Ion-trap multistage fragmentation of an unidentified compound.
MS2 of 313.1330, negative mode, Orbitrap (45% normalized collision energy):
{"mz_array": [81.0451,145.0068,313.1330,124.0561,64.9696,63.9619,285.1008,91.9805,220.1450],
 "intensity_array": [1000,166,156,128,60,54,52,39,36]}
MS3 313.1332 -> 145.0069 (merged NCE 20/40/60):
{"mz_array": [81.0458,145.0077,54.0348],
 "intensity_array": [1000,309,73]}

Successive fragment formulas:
C13H21N4O3S- -(C9H16N2O)-> C4H5N2O2S-
Q: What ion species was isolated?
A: [M-H]-
Q: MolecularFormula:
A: C13H22N4O3S
Q: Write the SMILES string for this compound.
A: Cn1cc(S(=O)(=O)NCC2(N3CCOCC3)CCC2)cn1
